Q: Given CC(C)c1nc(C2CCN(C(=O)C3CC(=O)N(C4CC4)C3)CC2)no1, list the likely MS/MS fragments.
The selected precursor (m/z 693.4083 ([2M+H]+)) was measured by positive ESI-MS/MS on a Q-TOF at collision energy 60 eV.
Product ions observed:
70.0652 [17]; 109.0748 [2]; 126.1034 [2]; 180.1144 [4]
196.1450 [14]; 222.1238 [10]; 250.1558 [6]; 278.1504 [100]
290.1500 [17]; 318.1816 [47]; 343.1753 [16]; 347.2068 [10]
Ion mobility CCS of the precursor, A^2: 267.1
